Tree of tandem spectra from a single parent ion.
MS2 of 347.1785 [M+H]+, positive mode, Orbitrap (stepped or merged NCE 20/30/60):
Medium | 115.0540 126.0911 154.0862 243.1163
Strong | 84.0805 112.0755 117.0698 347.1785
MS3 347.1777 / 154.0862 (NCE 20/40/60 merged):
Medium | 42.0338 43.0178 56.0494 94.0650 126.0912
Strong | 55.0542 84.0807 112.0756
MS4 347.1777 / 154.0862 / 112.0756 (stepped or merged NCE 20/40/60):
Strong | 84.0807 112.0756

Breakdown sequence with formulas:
C19H27N2O2S+, minus C11H15NS gives C8H12NO2+, minus C2H2O gives C6H10NO+
FORMULA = C19H26N2O2S
SMILES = CC(=O)N1CCC(C(=O)N2CCSC(c3ccccc3)CC2)CC1
